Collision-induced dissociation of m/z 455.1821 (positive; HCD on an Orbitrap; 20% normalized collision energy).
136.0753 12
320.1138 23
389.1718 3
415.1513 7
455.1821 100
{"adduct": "[M+H]+", "neutral_mass": "454.1753", "formula": "C25H22N6O3", "fragments": "415.1513 C22H19N6O3+, 320.1138 C17H14N5O2+, 136.0753 C8H10NO+", "groups": "amide; benzene ring; pyrrolidine; imidazole; pyrimidine; alkyne", "smiles": "CC#CC(=O)N1CCC(n2c(=O)n(-c3ccc(Oc4ccccc4)cc3)c3c(N)ncnc32)C1", "name": "Tirabrutinib"}
